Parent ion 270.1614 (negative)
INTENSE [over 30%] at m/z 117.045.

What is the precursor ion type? [M-H]-. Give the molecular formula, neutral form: C16H21N3O. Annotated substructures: amide; pyridine; imidazole. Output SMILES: CC1(C)CCC(NC(=O)c2ccc3cncn3c2)CC1. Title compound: N-(4,4-dimethylcyclohexyl)imidazo[1,5-a]pyridine-6-carboxamide. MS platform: Orbitrap ID-X. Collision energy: NCE 60%.
